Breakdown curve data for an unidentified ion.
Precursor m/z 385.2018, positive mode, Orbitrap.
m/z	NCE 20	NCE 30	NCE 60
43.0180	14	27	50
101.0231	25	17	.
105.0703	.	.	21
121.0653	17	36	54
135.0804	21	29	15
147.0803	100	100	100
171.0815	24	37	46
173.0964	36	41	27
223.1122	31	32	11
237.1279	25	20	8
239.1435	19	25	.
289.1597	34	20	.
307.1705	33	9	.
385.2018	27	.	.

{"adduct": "[M+H-H2O]+", "fragments": "307.1705 C21H23O2+, 289.1597 C21H21O+, 239.1435 C17H19O+, 237.1279 C17H17O+, 223.1122 C16H15O+, 173.0964 C12H13O+, 171.0815 C12H11O+, 147.0803 C10H11O+", "formula": "C23H30O6", "class": "Pregnane steroids", "np_class": "Terpenoids > Steroids", "smiles": "CC(=O)OCC(=O)C1(O)CCC2C3CCC4=CC(=O)C=CC4(C)C3C(O)CC21C", "name": "prednisolone acetate"}
